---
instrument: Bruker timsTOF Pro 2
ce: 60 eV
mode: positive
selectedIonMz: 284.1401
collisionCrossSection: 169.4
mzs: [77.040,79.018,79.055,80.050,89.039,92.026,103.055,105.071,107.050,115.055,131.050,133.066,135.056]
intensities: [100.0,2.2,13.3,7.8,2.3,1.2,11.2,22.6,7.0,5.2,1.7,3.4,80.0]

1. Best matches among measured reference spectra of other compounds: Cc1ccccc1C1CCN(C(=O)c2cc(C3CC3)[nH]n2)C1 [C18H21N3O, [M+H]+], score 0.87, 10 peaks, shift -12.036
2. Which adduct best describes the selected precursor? [M+H]+
3. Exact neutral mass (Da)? 283.1321
4. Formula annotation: C16H17N3O2
5. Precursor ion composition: C16H18N3O2+
6. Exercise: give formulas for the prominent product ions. 135.056 C7H7N2O+; 105.071 C8H9+; 77.040 C6H5+
7. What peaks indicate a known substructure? 77.040 = phenyl
8. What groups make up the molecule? amide, benzene ring, pyrazole
9. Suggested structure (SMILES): O=C(NCC1Cc2ccccc2O1)c1cc(C2CC2)[nH]n1
